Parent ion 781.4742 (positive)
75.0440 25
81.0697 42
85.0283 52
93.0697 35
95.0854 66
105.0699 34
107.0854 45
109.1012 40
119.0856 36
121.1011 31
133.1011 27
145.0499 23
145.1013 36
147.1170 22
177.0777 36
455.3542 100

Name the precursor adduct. [M+H]+. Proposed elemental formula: C42H68O13. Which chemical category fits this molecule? Prenol lipids / Terpene glycosides. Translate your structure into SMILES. CC1OC(OC2CCC3(C)C(CCC4(C)C3C=CC35OCC6(CCC(C)(C)CC63)C(O)CC45C)C2(C)CO)C(O)C(OC2OC(CO)C(O)C(O)C2O)C1O. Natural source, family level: Apiaceae. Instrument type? Orbitrap ID-X. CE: merged NCE 15/20/60.
